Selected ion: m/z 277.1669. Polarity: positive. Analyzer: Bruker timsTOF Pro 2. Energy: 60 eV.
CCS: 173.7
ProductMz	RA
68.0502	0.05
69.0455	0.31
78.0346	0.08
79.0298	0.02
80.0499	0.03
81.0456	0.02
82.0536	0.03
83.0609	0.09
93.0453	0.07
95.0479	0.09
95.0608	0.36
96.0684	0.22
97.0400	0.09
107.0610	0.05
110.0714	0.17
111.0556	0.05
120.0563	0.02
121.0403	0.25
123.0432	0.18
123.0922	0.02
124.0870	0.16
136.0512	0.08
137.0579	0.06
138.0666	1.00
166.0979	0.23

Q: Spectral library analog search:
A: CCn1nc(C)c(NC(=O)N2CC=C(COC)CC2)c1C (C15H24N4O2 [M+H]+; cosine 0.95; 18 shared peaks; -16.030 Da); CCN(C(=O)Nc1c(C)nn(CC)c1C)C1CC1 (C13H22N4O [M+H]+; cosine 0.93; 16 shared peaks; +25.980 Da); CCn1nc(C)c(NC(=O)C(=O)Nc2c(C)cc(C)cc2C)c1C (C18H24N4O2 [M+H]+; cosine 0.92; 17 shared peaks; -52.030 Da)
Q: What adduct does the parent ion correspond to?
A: [M+H]+
Q: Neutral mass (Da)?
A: 276.1586
Q: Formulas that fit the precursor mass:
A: C12H25N2O3P (-2.4 ppm), C14H20N4O2 (+3.6 ppm), C11H24N4O2S (-8.6 ppm), C9H18F2N8 (-9.5 ppm); 10 CHNOPSFCl formulas within 10 ppm
Q: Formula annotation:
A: C14H20N4O2
Q: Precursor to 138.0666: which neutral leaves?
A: C8H13NO
Q: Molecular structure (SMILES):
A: CCn1nc(C)c(NC(=O)c2cc(C(C)C)on2)c1C
